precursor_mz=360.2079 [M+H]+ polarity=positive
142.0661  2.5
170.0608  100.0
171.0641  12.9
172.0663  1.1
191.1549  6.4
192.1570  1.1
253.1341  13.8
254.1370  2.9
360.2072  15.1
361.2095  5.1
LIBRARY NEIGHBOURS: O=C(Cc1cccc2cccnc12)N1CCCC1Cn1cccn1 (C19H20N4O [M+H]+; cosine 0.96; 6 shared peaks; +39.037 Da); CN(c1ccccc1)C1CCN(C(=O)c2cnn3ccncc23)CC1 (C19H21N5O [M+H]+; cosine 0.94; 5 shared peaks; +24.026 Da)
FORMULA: C23H25N3O
FRAGMENTS: 253.1341 C16H17N2O+, 191.1549 C12H19N2+, 170.0608 C11H8NO+
SMILES: CN(CC1CCCN1C(=O)Cc1cccc2cccnc12)c1ccccc1
INSTRUMENT: Bruker timsTOF Pro 2
COLLISION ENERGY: 20 eV
CCS: 184.6
